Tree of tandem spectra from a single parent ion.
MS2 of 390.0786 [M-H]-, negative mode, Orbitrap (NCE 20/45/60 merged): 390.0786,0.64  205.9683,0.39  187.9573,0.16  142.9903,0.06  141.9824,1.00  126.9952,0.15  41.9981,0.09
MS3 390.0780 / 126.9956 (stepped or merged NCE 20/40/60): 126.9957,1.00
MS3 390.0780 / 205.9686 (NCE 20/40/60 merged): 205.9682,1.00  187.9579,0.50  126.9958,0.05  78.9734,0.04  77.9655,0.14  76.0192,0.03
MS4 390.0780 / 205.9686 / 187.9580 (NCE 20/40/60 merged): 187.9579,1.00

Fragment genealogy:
C16H21ClNO6S-, minus C10H17NO5S gives C6H4ClO-
C16H21ClNO6S-, minus C10H16O3 gives C6H5ClNO3S-, minus H2O gives C6H3ClNO2S-
- Proposed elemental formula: C16H22ClNO6S
- Annotated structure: COCC(C)Oc1ccc(Cl)cc1S(=O)(=O)NC(=O)C1CCCOC1
